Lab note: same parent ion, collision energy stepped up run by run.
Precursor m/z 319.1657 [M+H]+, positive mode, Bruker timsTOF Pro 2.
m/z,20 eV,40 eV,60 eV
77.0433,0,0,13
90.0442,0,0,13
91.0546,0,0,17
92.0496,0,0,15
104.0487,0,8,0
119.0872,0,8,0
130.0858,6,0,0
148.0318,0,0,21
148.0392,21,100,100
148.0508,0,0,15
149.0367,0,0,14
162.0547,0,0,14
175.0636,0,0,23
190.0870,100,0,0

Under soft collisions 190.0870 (C11H12NO2+) leads; under hard collisions 148.0392 (C8H6NO2+) leads.
Fragments	190.0870 C11H12NO2+, 175.0636 C10H9NO2+, 148.0392 C8H6NO2+, 92.0496 C6H6N+, 91.0546 C7H7+
Formula	C17H22N2O4
Smiles	CC(C)C(NC(=O)COCC1CC1)c1ccc2[nH]c(=O)oc2c1
